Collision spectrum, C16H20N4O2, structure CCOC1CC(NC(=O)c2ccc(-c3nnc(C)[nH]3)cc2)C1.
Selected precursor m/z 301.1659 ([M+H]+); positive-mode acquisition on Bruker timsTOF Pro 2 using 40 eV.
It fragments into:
90.0343;0.03
117.0455;0.08
131.0610;0.04
158.0720;0.99
186.0668;1.00
CCS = 176.8
